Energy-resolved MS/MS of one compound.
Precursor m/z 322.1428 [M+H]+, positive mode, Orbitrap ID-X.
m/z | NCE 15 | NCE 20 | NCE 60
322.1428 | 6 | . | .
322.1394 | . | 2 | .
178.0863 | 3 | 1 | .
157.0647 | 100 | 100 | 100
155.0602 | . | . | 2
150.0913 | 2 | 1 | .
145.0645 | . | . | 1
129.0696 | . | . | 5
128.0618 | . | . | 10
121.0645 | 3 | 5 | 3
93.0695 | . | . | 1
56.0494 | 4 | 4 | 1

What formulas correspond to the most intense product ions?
157.0647 C11H9O+; 128.0618 C10H8+
So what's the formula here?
C20H19NO3
Structure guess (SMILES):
c1(-c2ccc(CNC(=O)C(C)Oc3ccccc3)cc2)ccoc1
